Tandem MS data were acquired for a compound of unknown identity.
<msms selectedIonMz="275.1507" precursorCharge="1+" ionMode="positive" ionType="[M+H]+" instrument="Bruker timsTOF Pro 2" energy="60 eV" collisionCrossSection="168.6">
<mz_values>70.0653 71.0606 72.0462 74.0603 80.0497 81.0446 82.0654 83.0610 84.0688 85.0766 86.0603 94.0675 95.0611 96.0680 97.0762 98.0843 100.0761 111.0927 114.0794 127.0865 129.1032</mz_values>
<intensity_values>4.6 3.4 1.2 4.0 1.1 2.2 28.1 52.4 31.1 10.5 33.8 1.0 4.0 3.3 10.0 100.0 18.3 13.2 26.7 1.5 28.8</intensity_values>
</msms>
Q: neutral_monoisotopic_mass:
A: 274.1430
Q: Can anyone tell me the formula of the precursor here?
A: C14H19N4O2+
Q: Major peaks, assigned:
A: 129.1032 C6H13N2O+; 98.0843 C5H10N2+; 86.0603 C4H8NO+; 84.0688 C4H8N2+; 83.0610 C4H7N2+
Q: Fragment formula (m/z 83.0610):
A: C4H7N2+
Q: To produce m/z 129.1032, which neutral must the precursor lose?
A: C8H6N2O
Q: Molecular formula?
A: C14H18N4O2
Q: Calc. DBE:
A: 8
Q: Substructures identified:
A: alcohol, secondary amine, tertiary amine, benzene ring, piperazine
Q: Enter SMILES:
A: OCC1CNCCN1Cc1nc(-c2ccccc2)no1
Q: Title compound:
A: {1-[(3-phenyl-1,2,4-oxadiazol-5-yl)methyl]piperazin-2-yl}methanol
